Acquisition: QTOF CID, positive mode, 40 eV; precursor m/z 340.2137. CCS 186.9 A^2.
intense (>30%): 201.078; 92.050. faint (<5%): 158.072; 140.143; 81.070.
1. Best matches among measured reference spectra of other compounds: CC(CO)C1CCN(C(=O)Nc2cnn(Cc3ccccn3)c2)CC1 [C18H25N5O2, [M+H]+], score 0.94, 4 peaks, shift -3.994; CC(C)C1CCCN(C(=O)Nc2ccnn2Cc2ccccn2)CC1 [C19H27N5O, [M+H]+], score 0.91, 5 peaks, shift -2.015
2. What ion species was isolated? [M+H]+
3. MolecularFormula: C19H25N5O
4. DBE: 10
5. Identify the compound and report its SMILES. CC1CCN(C(=O)Nc2cnn(Cc3ccccn3)c2)CC12CCC2
